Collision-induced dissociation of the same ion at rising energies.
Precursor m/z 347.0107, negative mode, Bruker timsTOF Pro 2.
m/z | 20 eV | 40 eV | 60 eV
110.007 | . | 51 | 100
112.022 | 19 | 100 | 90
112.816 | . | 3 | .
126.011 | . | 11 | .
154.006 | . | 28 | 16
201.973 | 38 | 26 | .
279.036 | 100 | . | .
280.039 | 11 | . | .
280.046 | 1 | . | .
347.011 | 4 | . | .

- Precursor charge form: [M-H]-
- Exercise: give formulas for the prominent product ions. 201.973 C7H5ClNO2S-; 112.022 C5H6NS-; 110.007 C5H4NS-
- Formula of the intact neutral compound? C13H14ClFN2O2S2
- Annotation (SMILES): Cc1cnc(CCNS(=O)(=O)Cc2cc(Cl)ccc2F)s1
- So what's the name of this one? 1-(5-chloro-2-fluorophenyl)-N-[2-(5-methyl-1,3-thiazol-2-yl)ethyl]methanesulfonamide
